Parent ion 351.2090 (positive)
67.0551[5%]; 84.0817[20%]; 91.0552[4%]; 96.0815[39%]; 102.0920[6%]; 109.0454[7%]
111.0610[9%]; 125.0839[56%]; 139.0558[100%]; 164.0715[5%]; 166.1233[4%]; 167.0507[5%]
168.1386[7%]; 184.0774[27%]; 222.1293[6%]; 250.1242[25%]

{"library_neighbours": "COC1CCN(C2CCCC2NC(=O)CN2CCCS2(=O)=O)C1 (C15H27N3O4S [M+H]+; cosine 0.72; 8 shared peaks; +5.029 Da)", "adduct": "[M+H]+", "formula": "C19H27FN2O3", "fragments": "250.1242 C14H17FNO2+, 184.0774 C9H11FNO2+, 168.1386 C10H18NO+, 139.0558 C8H8FO+, 125.0839 C7H11NO+, 111.0610 C7H8F+, 96.0815 C6H10N+, 84.0817 C5H10N+", "diagnostic_ions": "109.0454 = fluorobenzyl", "smiles": "COC1CCN(C2CCCC2NC(=O)COc2cc(C)ccc2F)C1", "instrument": "Bruker timsTOF Pro 2", "collision_energy": "40 eV", "ccs": "188.2"}
